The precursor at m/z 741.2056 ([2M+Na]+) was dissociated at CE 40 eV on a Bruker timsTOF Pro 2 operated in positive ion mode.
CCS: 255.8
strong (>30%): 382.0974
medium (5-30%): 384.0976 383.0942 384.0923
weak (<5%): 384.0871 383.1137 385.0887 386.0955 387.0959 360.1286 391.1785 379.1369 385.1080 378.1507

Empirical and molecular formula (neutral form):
C15H22ClN3O3S
